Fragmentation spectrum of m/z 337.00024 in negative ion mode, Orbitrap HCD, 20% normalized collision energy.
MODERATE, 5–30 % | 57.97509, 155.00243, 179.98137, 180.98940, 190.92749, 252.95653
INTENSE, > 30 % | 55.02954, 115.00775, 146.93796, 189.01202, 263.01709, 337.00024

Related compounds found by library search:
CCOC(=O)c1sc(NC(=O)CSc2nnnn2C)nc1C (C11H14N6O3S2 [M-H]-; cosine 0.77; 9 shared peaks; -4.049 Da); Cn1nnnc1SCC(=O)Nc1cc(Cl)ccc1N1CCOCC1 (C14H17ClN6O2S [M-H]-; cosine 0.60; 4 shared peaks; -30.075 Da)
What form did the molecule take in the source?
[M-H]-
Monoisotopic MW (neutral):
338.0078
What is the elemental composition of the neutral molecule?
C11H10N6OS3
Fragment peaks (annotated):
252.95653 C9H5N2OS3-, 180.98940 C7H5N2S2-, 179.98137 C7H4N2S2-, 155.00243 C4H3N4OS-, 115.00775 C2H3N4S-
Annotated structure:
Cn1nnnc1SCC(=O)Nc1nc(-c2cccs2)cs1
